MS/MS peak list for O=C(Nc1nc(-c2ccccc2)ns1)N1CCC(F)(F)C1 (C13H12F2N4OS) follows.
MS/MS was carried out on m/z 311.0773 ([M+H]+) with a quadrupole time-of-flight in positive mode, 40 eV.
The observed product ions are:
77.0379:2[C6H5+] 86.0403:10[C4H5FN+] 91.0358:2[C4H5F2+] 94.0295:8[C5H4NO+] 100.9811:2 104.0505:14 108.0632:7[C4H8F2N+] 114.0359:13[C5H5FNO+] 128.0506:6 134.0423:42[C5H6F2NO+] 136.0225:69 138.0191:6 176.0304:2 179.0278:3 204.0231:100[C9H6N3OS+] 206.0205:6 208.0356:5
CCS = 169.6
